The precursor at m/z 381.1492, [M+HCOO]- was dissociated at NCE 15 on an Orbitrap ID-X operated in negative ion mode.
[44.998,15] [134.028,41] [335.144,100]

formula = C17H24N2O3S
fragments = 335.144 C17H23N2O3S-, 134.028 C4H8NO2S-
neutral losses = CH2O2 (formic acid from the adduct) to 335.144
smiles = O=C(NC(c1ccccc1)C1CCCC1)N1CCS(=O)(=O)CC1
